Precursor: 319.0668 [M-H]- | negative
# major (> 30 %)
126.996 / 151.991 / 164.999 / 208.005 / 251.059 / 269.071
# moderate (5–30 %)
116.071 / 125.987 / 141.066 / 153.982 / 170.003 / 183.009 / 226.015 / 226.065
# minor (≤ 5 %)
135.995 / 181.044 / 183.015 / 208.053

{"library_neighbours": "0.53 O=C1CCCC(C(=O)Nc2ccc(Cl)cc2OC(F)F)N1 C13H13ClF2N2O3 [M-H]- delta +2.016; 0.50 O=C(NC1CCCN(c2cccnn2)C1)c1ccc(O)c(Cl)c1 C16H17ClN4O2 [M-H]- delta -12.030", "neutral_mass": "320.0739", "formula": "C13H15ClF2N2O3", "smiles": "CC(C)C(NC(=O)c1cc(Cl)ccc1OC(F)F)C(N)=O", "instrument": "Bruker timsTOF Pro 2", "collision_energy": "40 eV", "ccs": "166.8"}
